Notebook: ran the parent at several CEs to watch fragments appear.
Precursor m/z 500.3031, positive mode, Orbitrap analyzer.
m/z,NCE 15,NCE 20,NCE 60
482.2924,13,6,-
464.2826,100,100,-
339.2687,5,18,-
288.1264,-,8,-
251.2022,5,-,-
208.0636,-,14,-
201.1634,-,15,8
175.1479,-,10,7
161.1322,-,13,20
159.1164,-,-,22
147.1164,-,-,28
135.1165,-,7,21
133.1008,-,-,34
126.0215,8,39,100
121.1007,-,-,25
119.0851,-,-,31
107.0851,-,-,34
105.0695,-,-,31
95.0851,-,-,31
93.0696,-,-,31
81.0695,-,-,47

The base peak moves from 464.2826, C26H42NO4S+, at the lowest energy to 126.0215, C2H8NO3S+, at the highest.
How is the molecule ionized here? [M+H]+. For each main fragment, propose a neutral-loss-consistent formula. 482.2924 C26H44NO5S+; 464.2826 C26H42NO4S+; 339.2687 C24H35O+; 208.0636 C7H14NO4S+; 201.1634 C15H21+; 161.1322 C12H17+; 159.1164 C12H15+; 147.1164 C11H15+. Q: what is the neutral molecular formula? C26H45NO6S. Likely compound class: Bile acids, alcohols and derivatives. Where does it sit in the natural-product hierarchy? Terpenoids > Steroids. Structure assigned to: Taurodeoxycholic acid. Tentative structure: CC(CCC(=O)NCCS(=O)(=O)O)C1CCC2C3CCC4CC(O)CCC4(C)C3CC(O)C12C. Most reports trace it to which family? Hominidae.
